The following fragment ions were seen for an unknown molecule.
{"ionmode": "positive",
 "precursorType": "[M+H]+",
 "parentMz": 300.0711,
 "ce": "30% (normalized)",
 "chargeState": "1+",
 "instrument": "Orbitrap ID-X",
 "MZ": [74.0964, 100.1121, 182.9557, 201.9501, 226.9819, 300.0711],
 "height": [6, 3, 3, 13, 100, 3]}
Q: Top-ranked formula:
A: C12H18BrN3O
Q: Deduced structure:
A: CCN(CC)CCNC(=O)c1ccc(Br)cn1
